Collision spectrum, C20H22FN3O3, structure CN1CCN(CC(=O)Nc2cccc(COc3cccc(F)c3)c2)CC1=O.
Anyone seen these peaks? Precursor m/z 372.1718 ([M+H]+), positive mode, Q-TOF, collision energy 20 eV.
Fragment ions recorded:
99.092	196	C5H11N2+
115.087	28	C5H11N2O+
120.081	68	C8H10N+
125.072	98
127.087	999	C6H11N2O+
175.087	24
232.145	117	C13H18N3O+
260.140	254	C14H18N3O2+
301.135	47	C17H18FN2O2+
344.177	391	C19H23FN3O2+
372.172	419	C20H23FN3O3+
Ion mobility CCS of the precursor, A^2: 183.6
